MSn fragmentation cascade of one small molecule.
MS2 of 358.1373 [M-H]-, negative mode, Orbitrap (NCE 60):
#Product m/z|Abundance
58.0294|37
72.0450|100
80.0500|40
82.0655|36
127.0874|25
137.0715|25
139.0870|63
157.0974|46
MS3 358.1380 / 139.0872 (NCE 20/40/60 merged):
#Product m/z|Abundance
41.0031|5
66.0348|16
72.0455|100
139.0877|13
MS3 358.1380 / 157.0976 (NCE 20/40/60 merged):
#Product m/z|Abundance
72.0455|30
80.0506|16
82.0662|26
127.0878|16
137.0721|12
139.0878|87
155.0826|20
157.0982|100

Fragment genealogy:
C16H19F3N3O3-, minus C9H8F3NO2 gives C7H11N2O-
C16H19F3N3O3-, minus C9H6F3NO gives C7H13N2O2-
{"formula": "C16H20F3N3O3", "smiles": "C(C(=O)NC)C1CN(C(=O)NCc2cccc(C(F)(F)F)c2)CC1O"}
